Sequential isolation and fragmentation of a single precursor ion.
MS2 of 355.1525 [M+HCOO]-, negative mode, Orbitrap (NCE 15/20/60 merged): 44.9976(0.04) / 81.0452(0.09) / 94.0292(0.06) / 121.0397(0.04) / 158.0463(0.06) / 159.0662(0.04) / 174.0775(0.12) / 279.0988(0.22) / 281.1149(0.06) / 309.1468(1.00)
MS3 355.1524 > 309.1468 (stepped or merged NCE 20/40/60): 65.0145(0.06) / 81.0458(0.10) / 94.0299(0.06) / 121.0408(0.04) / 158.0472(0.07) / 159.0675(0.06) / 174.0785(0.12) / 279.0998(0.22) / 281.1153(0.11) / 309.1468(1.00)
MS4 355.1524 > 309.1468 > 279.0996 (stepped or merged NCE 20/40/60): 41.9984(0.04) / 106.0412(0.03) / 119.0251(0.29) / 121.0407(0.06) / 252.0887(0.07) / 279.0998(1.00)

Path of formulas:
C17H19N6O3- -(CH2O2)-> C16H17N6O- -(C2H6)-> C14H11N6O-
Q: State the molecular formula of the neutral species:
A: C16H18N6O
Q: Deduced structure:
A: CCOc1ccc(CNc2cc(-n3ccnc3C)ncn2)cn1
